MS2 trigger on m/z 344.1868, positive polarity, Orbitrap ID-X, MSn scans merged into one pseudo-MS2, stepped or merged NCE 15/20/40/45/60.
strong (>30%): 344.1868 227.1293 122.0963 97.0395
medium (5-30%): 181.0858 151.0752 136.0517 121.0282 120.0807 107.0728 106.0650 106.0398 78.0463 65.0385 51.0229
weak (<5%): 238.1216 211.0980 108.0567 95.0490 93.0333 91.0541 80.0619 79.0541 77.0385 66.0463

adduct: [M+H]+
candidate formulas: C21H21N5 (-0.5 ppm), C12H27ClFN5O3 (+2.6 ppm), C14H27F2NO6 (-3.3 ppm); 19 CHNOPSFCl formulas within 5 ppm
formula: C21H21N5
precursor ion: C21H22N5+
smiles: Cc1ccc(Nc2c(-c3ccc(N(C)C)cc3)nc3ncccn23)cc1
name: 2-[4-(dimethylamino)phenyl]-N-(4-methylphenyl)imidazo[1,2-a]pyrimidin-3-amine
